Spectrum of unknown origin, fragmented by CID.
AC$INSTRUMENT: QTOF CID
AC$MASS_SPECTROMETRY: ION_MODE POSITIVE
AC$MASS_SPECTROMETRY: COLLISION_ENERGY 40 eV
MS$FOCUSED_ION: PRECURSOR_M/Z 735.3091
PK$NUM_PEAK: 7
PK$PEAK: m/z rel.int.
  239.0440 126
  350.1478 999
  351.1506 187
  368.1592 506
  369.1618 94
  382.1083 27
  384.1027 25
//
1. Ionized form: [2M+H]+
2. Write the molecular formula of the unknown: C18H20F3N3O2
3. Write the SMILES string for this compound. CC1(O)CCCN(C(=O)c2ccc(-n3ccc(C(F)(F)F)n3)cc2)CC1
